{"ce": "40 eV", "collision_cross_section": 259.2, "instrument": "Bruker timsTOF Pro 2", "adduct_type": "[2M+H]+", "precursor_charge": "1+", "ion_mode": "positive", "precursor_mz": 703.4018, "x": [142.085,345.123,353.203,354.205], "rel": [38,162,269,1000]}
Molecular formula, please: C20H30ClNO2. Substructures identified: amide; alcohol; benzene ring; piperidine; aryl chloride. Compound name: 4-(4-chlorophenyl)-1-(4-hydroxy-4-propylpiperidin-1-yl)-3,3-dimethylbutan-1-one. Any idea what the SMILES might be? CCCC1(O)CCN(C(=O)CC(C)(C)Cc2ccc(Cl)cc2)CC1.
